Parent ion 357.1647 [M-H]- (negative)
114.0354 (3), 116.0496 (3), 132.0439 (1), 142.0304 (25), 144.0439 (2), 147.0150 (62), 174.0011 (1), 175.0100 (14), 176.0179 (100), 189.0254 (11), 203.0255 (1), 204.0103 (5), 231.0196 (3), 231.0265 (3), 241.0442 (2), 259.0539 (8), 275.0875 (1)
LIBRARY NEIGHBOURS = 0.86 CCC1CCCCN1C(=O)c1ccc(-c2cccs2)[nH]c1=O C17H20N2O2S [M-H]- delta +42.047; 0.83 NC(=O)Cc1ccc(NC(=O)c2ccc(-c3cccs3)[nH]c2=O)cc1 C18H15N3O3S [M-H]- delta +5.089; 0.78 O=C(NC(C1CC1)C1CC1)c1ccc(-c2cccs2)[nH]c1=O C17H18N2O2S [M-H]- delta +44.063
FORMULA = C20H26N2O2S
FRAGMENTS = 259.0539 C13H11N2O2S-, 176.0179 C9H6NOS-, 175.0100 C9H5NOS-, 147.0150 C8H5NS-
RDBE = 9
GROUPS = amide; pyridine; thiophene
SMILES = CC(C)CN(C(=O)c1ccc(-c2cccs2)[nH]c1=O)C1CCCCC1
INSTRUMENT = Bruker timsTOF Pro 2
COLLISION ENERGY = 60 eV
CCS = 192.5
